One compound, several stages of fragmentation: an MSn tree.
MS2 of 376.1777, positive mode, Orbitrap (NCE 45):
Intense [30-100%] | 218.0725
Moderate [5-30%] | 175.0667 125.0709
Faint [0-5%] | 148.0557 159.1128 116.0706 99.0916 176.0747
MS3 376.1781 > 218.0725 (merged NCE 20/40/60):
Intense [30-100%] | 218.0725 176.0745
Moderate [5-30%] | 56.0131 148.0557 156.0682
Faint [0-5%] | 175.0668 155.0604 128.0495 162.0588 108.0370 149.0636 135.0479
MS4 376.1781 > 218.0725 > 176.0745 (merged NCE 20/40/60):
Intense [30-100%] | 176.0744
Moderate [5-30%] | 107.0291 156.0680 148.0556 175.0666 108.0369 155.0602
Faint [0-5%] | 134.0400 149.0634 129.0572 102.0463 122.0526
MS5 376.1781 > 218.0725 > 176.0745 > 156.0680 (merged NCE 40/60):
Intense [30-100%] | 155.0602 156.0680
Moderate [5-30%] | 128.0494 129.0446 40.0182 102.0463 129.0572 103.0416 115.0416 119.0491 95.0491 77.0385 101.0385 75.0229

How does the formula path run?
C18H23FN5O3+ -(C7H14N2O2)-> C11H9FN3O+ -(CNO)-> C10H9FN2+ -(FH)-> C10H8N2+
Adduct	[M+H]+
Formula	C18H22FN5O3
Name	N-{[3-fluoro-4-(1H-imidazol-1-yl)phenyl]methyl}-4-(2-methoxyacetyl)piperazine-1-carboxamide
Smiles	COCC(=O)N1CCN(C(=O)NCc2ccc(-n3ccnc3)c(F)c2)CC1
